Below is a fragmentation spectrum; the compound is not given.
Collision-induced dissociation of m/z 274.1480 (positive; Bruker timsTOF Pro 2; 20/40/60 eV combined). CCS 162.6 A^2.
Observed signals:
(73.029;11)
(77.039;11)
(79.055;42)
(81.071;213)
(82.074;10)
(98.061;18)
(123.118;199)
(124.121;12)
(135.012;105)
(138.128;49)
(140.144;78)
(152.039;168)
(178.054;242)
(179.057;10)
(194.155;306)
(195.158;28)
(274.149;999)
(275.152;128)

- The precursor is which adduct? [M+H]+
- Candidate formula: C13H23NO3S
- Which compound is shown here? 3-methanesulfonyl-1-(2-methyl-octahydro-1H-indol-1-yl)propan-1-one
- Predicted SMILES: CC1CC2CCCCC2N1C(=O)CCS(C)(=O)=O
